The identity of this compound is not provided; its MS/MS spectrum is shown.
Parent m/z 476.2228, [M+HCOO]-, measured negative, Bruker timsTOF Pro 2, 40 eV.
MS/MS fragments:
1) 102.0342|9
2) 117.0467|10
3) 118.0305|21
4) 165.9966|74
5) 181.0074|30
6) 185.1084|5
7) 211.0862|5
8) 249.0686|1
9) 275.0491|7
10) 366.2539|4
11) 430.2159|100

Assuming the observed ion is [M+HCOO]-, M is 476.2228 - 44.9982 = 431.2246 Da.
Accurate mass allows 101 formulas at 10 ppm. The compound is C23H33N3O3S (+0.8 ppm, 9 rings plus double bonds).
Consistent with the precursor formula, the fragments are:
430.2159 C23H32N3O3S-, loss of formic acid from the adduct (CH2O2)
275.0491 C13H11N2O3S-, loss of C11H23NO2
181.0074 C7H5N2O2S-, loss of C17H29NO3
165.9966 C7H4NO2S-, loss of C17H30N2O3
102.0342 C7H4N-, loss of C17H30N2O5S
Fragment-to-structure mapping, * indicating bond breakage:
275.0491 *C(=O)C1CCN(S(=O)(=O)c2ccc(C#N)cc2)CC1
181.0074 *N(*)S(=O)(=O)c1ccc(C#N)cc1
165.9966 *S(=O)(=O)c1ccc(C#N)cc1
102.0342 *c1ccc(C#N)cc1
Structure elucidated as CC1(C)CC(NC(=O)C2CCN(S(=O)(=O)c3ccc(C#N)cc3)CC2)CC(C)(C)C1; its formula is C23H33N3O3S.
